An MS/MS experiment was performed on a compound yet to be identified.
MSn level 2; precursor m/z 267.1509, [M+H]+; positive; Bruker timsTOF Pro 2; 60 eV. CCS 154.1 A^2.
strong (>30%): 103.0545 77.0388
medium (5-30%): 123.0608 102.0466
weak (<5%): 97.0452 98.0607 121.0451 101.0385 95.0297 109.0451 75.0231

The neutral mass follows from [M+H]+ as 267.1509 - 1.0073 = 266.1436 Da.
10 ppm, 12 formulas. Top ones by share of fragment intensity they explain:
C15H23O2P +0.2 ppm, 82%
C14H19FN2O2 +2.1 ppm, 100%
C14H22N2OS -6.2 ppm, 84%
C17H18N2O +6.4 ppm, 84%
Fragment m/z 123.0608 (C8H8F+) is derivable from C14H19FN2O2 only; C17H18N2O lacks the atoms for it.
Most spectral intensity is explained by C14H19FN2O2; it sits at +2.1 ppm with RDBE 6.
Sub-formulas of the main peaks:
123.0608 C8H8F+, loss of C6H12N2O2
103.0545 C8H7+, loss of C6H13FN2O2
102.0466 C8H6+, loss of C6H14FN2O2
98.0607 C5H8NO+, loss of C9H12FNO
97.0452 C6H6F+, loss of C8H14N2O2
77.0388 C6H5+, loss of C8H15FN2O2; phenyl
Fragments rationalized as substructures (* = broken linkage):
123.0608 *CCc1ccccc1F
103.0545 *CCc1ccccc1*
102.0466 *CCc1ccccc1*
98.0607 *C1C(C)OCCN1*
The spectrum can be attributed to (2R,3S)-4-[2-(2-fluorophenyl)ethyl]-2-methylmorpholine-3-carboxamide, C14H19FN2O2, CC1OCCN(CCc2ccccc2F)C1C(N)=O.
